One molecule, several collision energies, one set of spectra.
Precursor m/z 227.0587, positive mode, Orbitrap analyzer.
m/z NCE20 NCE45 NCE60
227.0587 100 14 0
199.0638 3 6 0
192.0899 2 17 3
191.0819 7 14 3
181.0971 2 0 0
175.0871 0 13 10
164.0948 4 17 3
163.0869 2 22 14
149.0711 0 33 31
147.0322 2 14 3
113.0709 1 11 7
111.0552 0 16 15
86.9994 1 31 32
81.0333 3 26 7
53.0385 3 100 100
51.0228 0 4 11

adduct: [M+H]+
fragments: 192.0899 C10H12N2O2+; 191.0819 C10H11N2O2+; 175.0871 C10H11N2O+; 164.0948 C9H12N2O+; 163.0869 C9H11N2O+; 149.0711 C8H9N2O+
formula: C10H11ClN2O2
smiles: O=c1c(C)c(C)n2c(CCl)c(C)c(=O)n12
name: Monochlorobimane
